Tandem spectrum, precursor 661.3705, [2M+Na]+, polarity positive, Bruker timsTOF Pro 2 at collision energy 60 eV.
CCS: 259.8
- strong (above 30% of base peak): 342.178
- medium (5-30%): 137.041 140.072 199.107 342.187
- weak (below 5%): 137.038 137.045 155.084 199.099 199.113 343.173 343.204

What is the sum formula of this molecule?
C17H25N3O3
Translate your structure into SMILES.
Cn1cc(C(=O)NC2CC(O)C23CCOCC3)c(C2CCC2)n1
